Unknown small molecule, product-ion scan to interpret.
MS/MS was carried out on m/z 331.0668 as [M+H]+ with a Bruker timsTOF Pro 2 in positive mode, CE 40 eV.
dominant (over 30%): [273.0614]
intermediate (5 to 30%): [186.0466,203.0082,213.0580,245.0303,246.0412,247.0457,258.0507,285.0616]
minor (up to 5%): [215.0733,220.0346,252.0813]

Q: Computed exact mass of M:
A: 330.0587
Q: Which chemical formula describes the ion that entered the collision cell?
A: C15H12FN4O2S+
Q: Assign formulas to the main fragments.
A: 285.0616 C14H10FN4S+; 273.0614 C13H10FN4S+; 247.0457 C11H8FN4S+; 245.0303 C11H6FN4S+; 213.0580 C11H6FN4+
Q: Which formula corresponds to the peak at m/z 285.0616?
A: C14H10FN4S+
Q: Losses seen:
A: CH2O2 (formic acid (or H2O + CO)) to 285.0616
Q: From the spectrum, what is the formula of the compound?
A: C15H11FN4O2S
Q: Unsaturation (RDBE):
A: 12
Q: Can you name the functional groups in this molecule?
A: lactone, thioether, benzene ring, pyrazole, pyrimidine, aryl fluoride
Q: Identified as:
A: 3-{[1-(4-fluorophenyl)-1H-pyrazolo[3,4-d]pyrimidin-4-yl]sulfanyl}oxolan-2-one
Q: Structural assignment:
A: O=C1OCCC1Sc1ncnc2c1cnn2-c1ccc(F)cc1
